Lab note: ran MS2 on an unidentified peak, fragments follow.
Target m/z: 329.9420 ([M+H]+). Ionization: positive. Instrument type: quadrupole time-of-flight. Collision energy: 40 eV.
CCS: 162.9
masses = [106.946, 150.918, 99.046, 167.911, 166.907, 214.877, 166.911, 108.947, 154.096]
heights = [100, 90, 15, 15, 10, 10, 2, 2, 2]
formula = C9H9Cl2NO4S2
smiles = N(C1CC(C(=O)O)C1)S(=O)(=O)c1cc(Cl)sc1Cl
name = 3-(2,5-dichlorothiophene-3-sulfonamido)cyclobutane-1-carboxylic acid
